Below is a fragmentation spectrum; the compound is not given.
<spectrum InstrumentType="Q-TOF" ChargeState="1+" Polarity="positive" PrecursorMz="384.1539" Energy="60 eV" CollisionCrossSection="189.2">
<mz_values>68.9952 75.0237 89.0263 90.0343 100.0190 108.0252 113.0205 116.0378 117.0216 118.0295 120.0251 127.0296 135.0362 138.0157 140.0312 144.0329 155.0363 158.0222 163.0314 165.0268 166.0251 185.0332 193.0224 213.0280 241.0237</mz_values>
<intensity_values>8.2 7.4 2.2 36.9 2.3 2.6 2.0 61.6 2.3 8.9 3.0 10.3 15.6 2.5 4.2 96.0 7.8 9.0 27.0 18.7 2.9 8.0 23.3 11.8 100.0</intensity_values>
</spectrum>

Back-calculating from [M+H]+, 384.1539 - 1.0073 yields a neutral mass of 383.1466 Da.
10 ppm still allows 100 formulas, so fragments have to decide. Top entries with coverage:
C20H24ClF2NO2 +0.7 ppm, 98%
C19H24F2NO3P +1.1 ppm, 99%
C14H22N7O4P -1.2 ppm, 99%
C18H20F3N3O3 +2.5 ppm, 100%
C18H23F2N3O2S -3.3 ppm, 100%
Rather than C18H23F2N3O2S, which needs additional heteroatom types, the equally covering C18H20F3N3O3 is selected (+2.5 ppm, RDBE 9).
Fragment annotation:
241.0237 C10H4F3N2O2+, loss of C8H17NO
213.0280 C9H4F3N2O+, loss of C9H17NO2
185.0332 C8H4F3N2+, loss of C10H17NO3
127.0296 C8H3N2+, loss of C10H18F3NO3
90.0343 C6H4N+, loss of C12H17F3N2O3
68.9952 CF3+, loss of C17H21N3O3
Formula C18H20F3N3O3 - structure CCC1(CNC(=O)c2cccc(-c3noc(C(F)(F)F)n3)c2)CCOCC1.
